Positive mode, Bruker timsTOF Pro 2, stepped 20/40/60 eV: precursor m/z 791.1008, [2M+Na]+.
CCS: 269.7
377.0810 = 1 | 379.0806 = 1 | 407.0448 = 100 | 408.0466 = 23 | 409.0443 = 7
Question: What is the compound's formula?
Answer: C17H12F4N2O2S
Question: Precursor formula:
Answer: C34H24F8N4NaO4S2+
Question: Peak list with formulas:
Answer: 407.0448 C17H12F4N2NaO2S+
